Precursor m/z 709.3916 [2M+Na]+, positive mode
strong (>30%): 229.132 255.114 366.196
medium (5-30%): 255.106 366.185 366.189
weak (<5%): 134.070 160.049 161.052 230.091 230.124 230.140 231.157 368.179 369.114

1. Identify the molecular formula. C18H25N5O2
2. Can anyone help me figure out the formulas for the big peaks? 366.189 C18H25N5NaO2+, 229.132 C12H18N2NaO+, 160.049 C6H7N3NaO+
3. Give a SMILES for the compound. CCN(CC)C(=O)C(NC(=O)Nc1cc(C)nn1C)c1ccccc1
4. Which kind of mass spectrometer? Bruker timsTOF Pro 2
5. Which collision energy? 40 eV
6. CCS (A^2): 267.9
